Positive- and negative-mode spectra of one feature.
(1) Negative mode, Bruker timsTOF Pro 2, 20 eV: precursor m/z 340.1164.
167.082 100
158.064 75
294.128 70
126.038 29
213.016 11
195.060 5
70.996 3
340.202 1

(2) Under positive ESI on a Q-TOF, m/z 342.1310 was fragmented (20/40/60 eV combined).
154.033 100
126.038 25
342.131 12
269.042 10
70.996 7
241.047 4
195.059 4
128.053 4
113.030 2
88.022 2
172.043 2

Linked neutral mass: 341.1237 from 340.1164 as [M-H]-, 341.1237 from 342.1310 as [M+H]+
Write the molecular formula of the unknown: C15H23N3O2S2. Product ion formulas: from the [M-H]- precursor, 294.128 C14H20N3O2S-, 213.016 C8H9N2OS2-, 167.082 C8H11N2O2-, 158.064 C7H12NOS-, 126.038 C6H8NS-. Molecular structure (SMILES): CCc1nc(C)c(C(=O)N2CSCC2C(=O)NC(C)CC)s1.
